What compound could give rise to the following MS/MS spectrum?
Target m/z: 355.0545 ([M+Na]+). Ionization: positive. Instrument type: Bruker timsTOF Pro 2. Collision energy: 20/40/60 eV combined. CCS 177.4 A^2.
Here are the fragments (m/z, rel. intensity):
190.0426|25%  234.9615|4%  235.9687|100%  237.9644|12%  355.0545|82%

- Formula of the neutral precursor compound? C16H16N2O2S2
- Can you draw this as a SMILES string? c1(-c2nc(CS(=O)Cc3cc(C)ccc3C)no2)ccsc1
